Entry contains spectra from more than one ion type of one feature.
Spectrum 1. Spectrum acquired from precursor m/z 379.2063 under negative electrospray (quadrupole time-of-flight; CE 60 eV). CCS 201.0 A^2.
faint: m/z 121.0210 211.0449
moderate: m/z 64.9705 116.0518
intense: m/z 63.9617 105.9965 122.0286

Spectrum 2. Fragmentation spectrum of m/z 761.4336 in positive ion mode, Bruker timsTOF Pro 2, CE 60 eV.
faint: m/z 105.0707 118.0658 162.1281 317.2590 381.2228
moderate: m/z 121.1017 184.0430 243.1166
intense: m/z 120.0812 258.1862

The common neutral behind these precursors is 380.2136 from 379.2063 as [M-H]-, 380.2132 from 761.4336 as [2M+H]+.
Give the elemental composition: C20H32N2O3S
Peak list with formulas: from the [M-H]- precursor, 122.0286 C3H8NO2S-, 116.0518 C8H6N-, 105.9965 C2H4NO2S-, 64.9705 HO2S-, 63.9617 O2S-
SMILES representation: CC(C)NS(=O)(=O)Cc1ccccc1CNC(=O)CCC1CCCCC1
